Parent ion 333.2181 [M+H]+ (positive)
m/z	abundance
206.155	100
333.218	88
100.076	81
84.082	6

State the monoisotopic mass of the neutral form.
332.2100
Identify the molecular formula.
C19H28N2O3
Parent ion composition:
C19H29N2O3+
Label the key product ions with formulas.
206.155 C13H20NO+; 100.076 C5H10NO+; 84.082 C5H10N+
Which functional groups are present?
amide, secondary amine, benzene ring, piperidine, morpholine
Molecular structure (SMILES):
Cc1ccc(C)c(OC2CCN(C(=O)C3NCCOC3C)CC2)c1
MS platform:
Bruker timsTOF Pro 2
Energy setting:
20 eV
CCS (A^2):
177.1
